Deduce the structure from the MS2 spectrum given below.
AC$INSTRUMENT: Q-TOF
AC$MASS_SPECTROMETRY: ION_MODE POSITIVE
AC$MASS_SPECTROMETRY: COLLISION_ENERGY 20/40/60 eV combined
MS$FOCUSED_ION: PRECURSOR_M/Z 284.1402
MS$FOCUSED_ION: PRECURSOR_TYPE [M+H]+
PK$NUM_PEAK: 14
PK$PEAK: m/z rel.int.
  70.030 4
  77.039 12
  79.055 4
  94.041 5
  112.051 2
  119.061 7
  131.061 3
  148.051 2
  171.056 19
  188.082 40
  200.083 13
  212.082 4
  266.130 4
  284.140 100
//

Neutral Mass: 283.1321
Formula: C16H17N3O2
Smiles: OCC1C2CN(c3nccc(Oc4ccccc4)n3)CC12
